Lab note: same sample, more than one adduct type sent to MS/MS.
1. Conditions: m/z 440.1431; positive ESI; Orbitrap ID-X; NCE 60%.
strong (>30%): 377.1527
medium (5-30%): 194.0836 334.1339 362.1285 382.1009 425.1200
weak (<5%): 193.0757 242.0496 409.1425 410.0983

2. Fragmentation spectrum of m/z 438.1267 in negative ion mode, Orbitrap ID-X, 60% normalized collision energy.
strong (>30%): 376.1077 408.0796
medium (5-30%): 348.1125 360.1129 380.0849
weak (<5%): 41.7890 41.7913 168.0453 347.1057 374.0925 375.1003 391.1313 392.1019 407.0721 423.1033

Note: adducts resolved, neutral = 439.1358 from 440.1431 as [M+H]+; 439.1340 from 438.1267 as [M-H]-.
Which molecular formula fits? C26H21N3O2S
What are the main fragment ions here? from the [M-H]- precursor, 408.0796 C24H14N3O2S-; 407.0721 C24H13N3O2S-; 380.0849 C23H14N3OS-; 360.1129 C24H14N3O-
Annotation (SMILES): COc1ccc2cc(-c3nc(-c4ccc([S+](C)[O-])cc4)[nH]c3-c3ccncc3)ccc2c1
